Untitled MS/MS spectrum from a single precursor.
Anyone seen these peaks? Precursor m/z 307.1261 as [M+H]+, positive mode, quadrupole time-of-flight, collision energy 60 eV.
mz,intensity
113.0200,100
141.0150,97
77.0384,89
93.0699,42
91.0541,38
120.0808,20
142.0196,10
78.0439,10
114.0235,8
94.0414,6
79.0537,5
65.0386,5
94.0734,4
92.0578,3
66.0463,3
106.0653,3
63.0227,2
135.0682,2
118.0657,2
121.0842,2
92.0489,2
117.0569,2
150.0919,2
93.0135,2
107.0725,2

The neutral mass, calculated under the [M+H]+ assumption, is 307.1261 - 1.0073 = 306.1188 Da.
Elemental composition C16H16F2N2O2 (+2.7 ppm, RDBE 9), picked from 40 formulas within 10 ppm.
Diagnostic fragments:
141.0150 C7H3F2O+, loss of C9H14N2O
120.0808 C8H10N+, loss of C8H7F2NO2
113.0200 C6H3F2+, loss of C10H14N2O2
91.0541 C7H7+, loss of C9H10F2N2O2
77.0384 C6H5+, loss of C10H12F2N2O2; phenyl
Substructures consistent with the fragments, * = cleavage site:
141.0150 *C(=O)c1ccc(F)cc1F
120.0808 *Cc1ncc(C)c(*)c1C
113.0200 *c1ccc(F)cc1F
Final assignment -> 2,4-difluoro-N-[(4-methoxy-3,5-dimethylpyridin-2-yl)methyl]benzamide, C16H16F2N2O2, COc1c(C)cnc(CNC(=O)c2ccc(F)cc2F)c1C
